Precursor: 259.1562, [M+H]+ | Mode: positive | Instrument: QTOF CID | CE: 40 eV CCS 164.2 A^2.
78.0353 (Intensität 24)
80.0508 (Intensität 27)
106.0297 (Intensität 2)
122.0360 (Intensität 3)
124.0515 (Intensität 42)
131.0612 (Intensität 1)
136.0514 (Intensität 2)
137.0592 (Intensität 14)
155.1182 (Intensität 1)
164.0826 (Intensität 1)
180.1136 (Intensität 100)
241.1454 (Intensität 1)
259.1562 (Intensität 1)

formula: C14H18N4O
fragments: 180.1136 C9H14N3O+; 137.0592 C6H7N3O+; 124.0515 C5H6N3O+; 122.0360 C5H4N3O+; 80.0508 C5H6N+; 78.0353 C5H4N+
name: N-[1-methyl-3-(2-methylpropyl)-1H-pyrazol-5-yl]pyridine-2-carboxamide
smiles: CC(C)Cc1cc(NC(=O)c2ccccn2)n(C)n1
